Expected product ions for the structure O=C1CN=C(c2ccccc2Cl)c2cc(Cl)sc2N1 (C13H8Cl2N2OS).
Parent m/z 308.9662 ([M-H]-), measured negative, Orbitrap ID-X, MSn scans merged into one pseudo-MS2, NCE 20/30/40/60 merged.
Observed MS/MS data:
FAINT (≤ 5 %):
41.9981 [CNO-]	244.9697	280.9460 [C12H5Cl2NOS-]
MODERATE (5–30 %):
216.9747 [C11H4ClNS-]
INTENSE (> 30 %):
209.0176 [C12H5N2S-]	272.9893 [C13H6ClN2OS-]	308.9659 [C13H7Cl2N2OS-]
